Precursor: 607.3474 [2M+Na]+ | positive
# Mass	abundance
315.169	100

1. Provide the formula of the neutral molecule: C16H24N2O3
2. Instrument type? Bruker timsTOF Pro 2
3. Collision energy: 20/40/60 eV combined
4. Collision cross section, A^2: 253.4
